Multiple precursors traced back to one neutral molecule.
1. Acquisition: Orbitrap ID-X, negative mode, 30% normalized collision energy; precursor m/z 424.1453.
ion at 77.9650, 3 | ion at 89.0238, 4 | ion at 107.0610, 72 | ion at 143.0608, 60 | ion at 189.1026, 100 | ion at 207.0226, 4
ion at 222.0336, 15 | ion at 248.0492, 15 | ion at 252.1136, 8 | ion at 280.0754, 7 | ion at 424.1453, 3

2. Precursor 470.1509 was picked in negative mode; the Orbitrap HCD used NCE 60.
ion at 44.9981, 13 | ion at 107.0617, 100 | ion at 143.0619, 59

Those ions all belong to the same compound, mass 425.1526 from 424.1453 as [M-H]-, 425.1527 from 470.1509 as [M+HCOO]-.
Question: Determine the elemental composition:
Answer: C21H23N5O3S
Question: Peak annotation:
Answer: from the [M+HCOO]- precursor, 143.0619 C9H7N2-, 107.0617 C6H7N2-
Question: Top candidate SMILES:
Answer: Cc1ccc(NC(=O)C2CCCN(S(=O)(=O)c3cnn(-c4ccccc4)c3)C2)nc1
